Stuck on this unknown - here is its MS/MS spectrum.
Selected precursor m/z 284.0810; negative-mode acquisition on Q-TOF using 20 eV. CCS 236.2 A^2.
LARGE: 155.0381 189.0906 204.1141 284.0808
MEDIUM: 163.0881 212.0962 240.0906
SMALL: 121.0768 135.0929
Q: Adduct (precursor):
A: [M-H]-
Q: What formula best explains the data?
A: C12H16ClN3O3
Q: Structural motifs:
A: carboxylic acid; amide; pyrimidine; aryl chloride
Q: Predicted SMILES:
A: CC(C)c1ncc(Cl)c(C(=O)NC(C)(C)C(=O)O)n1
